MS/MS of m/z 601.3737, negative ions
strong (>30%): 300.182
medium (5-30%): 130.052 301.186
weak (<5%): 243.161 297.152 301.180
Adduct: [2M-H]-
Neutral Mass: 301.1903
Formula: C16H23N5O
Smiles: CNC(=O)CN1CCC(NCc2ccc3[nH]cnc3c2)CC1
Name: 2-(4-{[(1H-1,3-benzodiazol-5-yl)methyl]amino}piperidin-1-yl)-N-methylacetamide
Instrument: Bruker timsTOF Pro 2
Collision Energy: 20/40/60 eV combined
Ccs: 255.2
